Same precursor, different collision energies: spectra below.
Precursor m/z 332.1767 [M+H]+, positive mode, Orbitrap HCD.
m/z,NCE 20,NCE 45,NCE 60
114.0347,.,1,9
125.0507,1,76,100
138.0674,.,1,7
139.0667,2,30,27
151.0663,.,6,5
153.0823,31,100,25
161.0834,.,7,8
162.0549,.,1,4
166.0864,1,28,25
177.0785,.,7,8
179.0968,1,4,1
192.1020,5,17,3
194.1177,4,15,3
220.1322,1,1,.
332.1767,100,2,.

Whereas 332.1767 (C18H23FN3O2+) is the most intense fragment under gentle conditions, 125.0507 (C6H6FN2+) prevails under harsh ones.
Question: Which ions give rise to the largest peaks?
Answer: 194.1177 C11H16NO2+; 192.1020 C11H14NO2+; 166.0864 C9H12NO2+; 153.0823 C8H10FN2+; 139.0667 C7H8FN2+; 125.0507 C6H6FN2+
Question: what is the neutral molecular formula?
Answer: C18H22FN3O2
Question: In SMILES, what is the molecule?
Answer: COc1cc(OC)cc(N2CCCN(c3cccc(F)n3)CC2)c1
